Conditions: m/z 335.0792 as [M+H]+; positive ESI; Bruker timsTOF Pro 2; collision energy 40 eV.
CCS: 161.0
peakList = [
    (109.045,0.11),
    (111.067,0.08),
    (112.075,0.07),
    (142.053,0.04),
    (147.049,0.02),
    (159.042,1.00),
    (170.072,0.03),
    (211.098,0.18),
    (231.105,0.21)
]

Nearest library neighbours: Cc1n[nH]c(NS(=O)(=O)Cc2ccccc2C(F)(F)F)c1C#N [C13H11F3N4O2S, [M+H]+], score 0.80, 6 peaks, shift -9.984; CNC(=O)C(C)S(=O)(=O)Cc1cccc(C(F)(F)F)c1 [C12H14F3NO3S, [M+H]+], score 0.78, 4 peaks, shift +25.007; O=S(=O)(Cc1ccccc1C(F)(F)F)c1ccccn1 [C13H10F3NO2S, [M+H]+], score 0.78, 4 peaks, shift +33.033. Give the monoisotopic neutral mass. 334.0711. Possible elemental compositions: C12H13F3N4O2S (+2.4 ppm), C10H18F3N2O3PS (-2.6 ppm), C9H21Cl2N4O3P (-2.7 ppm), C13H15FO9 (+5.7 ppm), C8H20Cl2N6O2S (-7.9 ppm); 102 CHNOPSFCl formulas within 10 ppm. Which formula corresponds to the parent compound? C12H13F3N4O2S. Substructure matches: sulfonamide; benzene ring; trifluoromethyl. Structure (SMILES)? Cc1nc(NS(=O)(=O)Cc2ccccc2C(F)(F)F)n(C)n1.
